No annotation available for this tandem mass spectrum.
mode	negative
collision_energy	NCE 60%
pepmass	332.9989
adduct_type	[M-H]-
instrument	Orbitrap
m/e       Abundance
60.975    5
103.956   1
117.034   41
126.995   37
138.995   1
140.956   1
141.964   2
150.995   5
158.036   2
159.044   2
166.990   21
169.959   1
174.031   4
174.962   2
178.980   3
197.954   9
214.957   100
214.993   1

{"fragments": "214.957 C8H4ClO3S-; 197.954 C8H3ClO2S-; 178.980 C8H3O3S-; 117.034 C8H5O-; 60.975 CHOS-", "formula": "C16H11ClO4S", "smiles": "O=C(CS(=O)(=O)c1ccc(Cl)cc1)c1cc2ccccc2o1"}
